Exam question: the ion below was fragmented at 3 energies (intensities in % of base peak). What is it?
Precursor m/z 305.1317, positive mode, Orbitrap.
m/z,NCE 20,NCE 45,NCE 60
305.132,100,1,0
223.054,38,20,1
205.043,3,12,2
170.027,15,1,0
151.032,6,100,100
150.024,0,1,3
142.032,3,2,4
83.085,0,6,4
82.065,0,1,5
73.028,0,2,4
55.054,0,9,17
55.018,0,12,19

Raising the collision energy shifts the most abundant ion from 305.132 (C16H21N2O2S+) to 151.032 (C7H7N2S+).
Q: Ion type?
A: [M+H]+
Q: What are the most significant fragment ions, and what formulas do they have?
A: 223.054 C10H11N2O2S+; 205.043 C10H9N2OS+; 151.032 C7H7N2S+; 55.054 C4H7+; 55.018 C3H3O+
Q: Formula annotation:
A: C16H20N2O2S
Q: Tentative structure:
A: O=C(O)CCSc1nc2ccccc2n1C1CCCCC1
